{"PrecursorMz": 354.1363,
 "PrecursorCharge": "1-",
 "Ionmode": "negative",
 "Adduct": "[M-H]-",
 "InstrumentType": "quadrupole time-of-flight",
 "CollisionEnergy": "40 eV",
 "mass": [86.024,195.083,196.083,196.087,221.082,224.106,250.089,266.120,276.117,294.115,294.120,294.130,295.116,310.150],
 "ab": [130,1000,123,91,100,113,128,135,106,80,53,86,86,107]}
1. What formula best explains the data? C20H21NO5
2. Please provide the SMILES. COC(C)(C(=O)O)C(=O)NCc1ccc(-c2ccc3c(c2)CCO3)cc1
3. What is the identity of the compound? 2-({[4-(2,3-dihydro-1-benzofuran-5-yl)phenyl]methyl}carbamoyl)-2-methoxy-2-methylacetic acid
